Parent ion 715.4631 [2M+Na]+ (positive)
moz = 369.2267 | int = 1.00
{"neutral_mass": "346.2369", "formula": "C19H30N4O2", "fragments": "369.2267 C19H30N4NaO2+", "rdbe": "7", "instrument": "Bruker timsTOF Pro 2", "collision_energy": "stepped 20/40/60 eV", "ccs": "282.4"}
